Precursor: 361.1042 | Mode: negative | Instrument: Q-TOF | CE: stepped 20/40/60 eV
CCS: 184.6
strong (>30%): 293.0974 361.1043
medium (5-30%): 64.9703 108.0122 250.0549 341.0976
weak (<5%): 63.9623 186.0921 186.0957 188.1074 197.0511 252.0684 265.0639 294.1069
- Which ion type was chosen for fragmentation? [M-H]-
- Determine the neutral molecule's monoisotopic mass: 362.1112
- Peak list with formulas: 341.0976 C15H18FN2O4S-; 108.0122 C2H6NO2S-; 64.9703 HO2S-
- Which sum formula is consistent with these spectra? C15H20F2N2O4S
- Structure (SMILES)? CCNS(=O)(=O)c1ccc(C)c(C(=O)N2CCC(OC(F)F)C2)c1
